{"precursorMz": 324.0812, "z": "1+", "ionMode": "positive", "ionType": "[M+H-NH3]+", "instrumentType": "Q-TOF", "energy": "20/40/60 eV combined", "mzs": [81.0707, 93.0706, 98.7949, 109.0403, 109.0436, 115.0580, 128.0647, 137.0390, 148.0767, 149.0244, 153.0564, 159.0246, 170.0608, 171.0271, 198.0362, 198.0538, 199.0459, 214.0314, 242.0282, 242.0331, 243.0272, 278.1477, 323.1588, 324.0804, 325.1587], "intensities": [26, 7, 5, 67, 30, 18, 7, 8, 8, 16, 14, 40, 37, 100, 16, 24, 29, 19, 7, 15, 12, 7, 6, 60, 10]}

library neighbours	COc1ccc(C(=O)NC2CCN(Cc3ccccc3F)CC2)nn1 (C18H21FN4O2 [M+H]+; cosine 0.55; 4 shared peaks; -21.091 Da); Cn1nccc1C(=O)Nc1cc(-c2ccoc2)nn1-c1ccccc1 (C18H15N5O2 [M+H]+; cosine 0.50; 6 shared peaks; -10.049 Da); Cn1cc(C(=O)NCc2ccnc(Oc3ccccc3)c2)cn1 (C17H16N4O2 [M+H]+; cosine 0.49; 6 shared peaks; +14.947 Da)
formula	C17H16N4O2S
smiles	Cc1sc(NC(=O)c2ccnn2C)c(C(N)=O)c1-c1ccccc1
name	N-(3-carbamoyl-5-methyl-4-phenylthiophen-2-yl)-1-methyl-1H-pyrazole-5-carboxamide
